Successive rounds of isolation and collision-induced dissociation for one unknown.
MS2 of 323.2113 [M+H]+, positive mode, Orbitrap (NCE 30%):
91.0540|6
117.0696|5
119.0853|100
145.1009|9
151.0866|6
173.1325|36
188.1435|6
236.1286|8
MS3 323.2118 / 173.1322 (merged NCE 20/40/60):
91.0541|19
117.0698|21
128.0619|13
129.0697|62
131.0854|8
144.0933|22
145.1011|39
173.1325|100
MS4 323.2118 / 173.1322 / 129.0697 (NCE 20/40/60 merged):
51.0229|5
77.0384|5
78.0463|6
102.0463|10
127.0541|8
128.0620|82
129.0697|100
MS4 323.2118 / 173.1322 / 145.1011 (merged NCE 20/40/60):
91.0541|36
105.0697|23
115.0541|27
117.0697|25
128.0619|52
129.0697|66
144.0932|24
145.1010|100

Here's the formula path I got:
C21H27N2O+, minus C8H10N2O gives C13H17+, minus C3H8 gives C10H9+
C21H27N2O+, minus C8H10N2O gives C13H17+, minus C2H4 gives C11H13+
Formula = C21H26N2O
Smiles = CCc1ccc(CC(C)(C)C=NNC(=O)Cc2ccccc2)cc1
